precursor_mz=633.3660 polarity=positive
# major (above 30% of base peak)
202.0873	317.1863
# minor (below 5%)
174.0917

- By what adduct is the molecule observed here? [2M+H]+
- Which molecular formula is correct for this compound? C18H24N2O3
- Structure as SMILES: O=C(C1CCCN1C(=O)c1ccccc1)N1CCC(CO)CC1
- Instrument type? Bruker timsTOF Pro 2
- Collision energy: 20 eV
- CCS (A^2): 234.7
